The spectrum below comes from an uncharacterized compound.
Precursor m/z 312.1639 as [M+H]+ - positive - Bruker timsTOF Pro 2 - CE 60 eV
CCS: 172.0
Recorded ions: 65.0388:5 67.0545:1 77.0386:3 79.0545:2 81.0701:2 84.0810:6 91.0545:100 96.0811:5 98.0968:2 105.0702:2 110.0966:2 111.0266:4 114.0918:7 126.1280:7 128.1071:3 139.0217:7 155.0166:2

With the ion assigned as [M+H]+, the free molecule has mass 312.1639 - 1.0073 = 311.1566.
Against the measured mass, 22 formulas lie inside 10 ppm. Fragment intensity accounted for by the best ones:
C14H19F2N5O +2.8 ppm, 93%
C16H25NO3S +3.6 ppm, 100%
C14H22FN5S -4.4 ppm, 88%
C13H21N5O4 -8.8 ppm, 92%
For C16H25NO3S, m/z 111.0266 corresponds to C6H7S+; C14H19F2N5O offers no such fragment.
We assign C16H25NO3S, which fits the MS/MS peaks best (+3.6 ppm; RDBE = 5).
The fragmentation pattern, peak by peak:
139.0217 C7H7OS+, loss of C9H19NO2
128.1071 C7H14NO+, loss of C9H12O2S
126.1280 C8H16N+, loss of C8H10O3S
114.0918 C6H12NO+, loss of C10H14O2S
111.0266 C6H7S+, loss of C10H19NO3
96.0811 C6H10N+, loss of C10H16O3S
91.0545 C7H7+, loss of C9H19NO3S
84.0810 C5H10N+, loss of C11H16O3S; tetrahydropyridinium (piperidine type)
65.0388 C5H5+, loss of C11H21NO3S
Output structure Cc1cccc(S(=O)(=O)CCCN2CCCCC2CO)c1, formula C16H25NO3S.
